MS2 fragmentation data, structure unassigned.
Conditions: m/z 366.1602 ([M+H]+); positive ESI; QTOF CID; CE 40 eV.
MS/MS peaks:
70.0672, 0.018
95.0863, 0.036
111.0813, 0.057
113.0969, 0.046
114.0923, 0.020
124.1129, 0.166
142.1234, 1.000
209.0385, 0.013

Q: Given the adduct [M+H]+, what is the neutral mass? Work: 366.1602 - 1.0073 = 365.1529 Da.
Neutral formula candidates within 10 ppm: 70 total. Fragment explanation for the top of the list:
C24H19N3O +0.3 ppm, 99%
C16H23N5O3S +2.1 ppm, 99%
C12H23N5O8 -4.8 ppm, 99%
Fragments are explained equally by C16H23N5O3S and C24H19N3O; identified formula C16H23N5O3S (+2.1 ppm, RDBE 8).
Fragments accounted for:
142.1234 C8H16NO+, loss of C8H8N4O2S
124.1129 C8H14N+, loss of C8H10N4O3S
113.0969 C7H13O+, loss of C9H11N5O2S
111.0813 C7H11O+, loss of C9H13N5O2S
95.0863 C7H11+, loss of C9H13N5O3S
Fragment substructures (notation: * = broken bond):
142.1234 *CN1CCCC1(CC)CO
124.1129 *CN1CCCC1(C*)CC
113.0969 *CCCC(*)(CC)CO
111.0813 *CCCC(*)(CC)CO
With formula C16H23N5O3S, the structure that explains the spectrum is c1(S(C)(=O)=O)ccc(-n2nnnc2CN2CCCC2(CC)CO)cc1.
